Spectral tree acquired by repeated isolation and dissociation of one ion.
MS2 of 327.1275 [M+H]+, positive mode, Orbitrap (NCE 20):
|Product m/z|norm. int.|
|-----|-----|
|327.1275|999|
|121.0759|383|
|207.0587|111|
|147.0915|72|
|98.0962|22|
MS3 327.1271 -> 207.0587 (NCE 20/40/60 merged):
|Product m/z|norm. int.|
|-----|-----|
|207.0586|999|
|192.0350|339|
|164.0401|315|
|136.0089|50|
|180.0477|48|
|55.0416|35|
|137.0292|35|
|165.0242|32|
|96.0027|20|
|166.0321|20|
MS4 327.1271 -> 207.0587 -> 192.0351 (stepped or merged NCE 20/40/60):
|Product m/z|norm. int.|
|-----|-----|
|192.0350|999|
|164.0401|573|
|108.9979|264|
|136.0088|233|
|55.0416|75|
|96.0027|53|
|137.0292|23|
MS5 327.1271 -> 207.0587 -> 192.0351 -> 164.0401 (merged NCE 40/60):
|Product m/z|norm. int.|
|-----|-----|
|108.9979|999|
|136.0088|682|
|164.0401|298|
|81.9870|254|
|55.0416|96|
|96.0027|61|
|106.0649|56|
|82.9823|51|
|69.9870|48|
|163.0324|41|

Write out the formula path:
C17H19N4OS+ -(C7H8N2)-> C10H11N2OS+ -(CH3)-> C9H8N2OS+ -(CO)-> C8H8N2S+
- Formula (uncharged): C17H18N4OS
- Molecular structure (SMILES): COc1ccc2sc(N3CCN(c4ccccn4)CC3)nc2c1
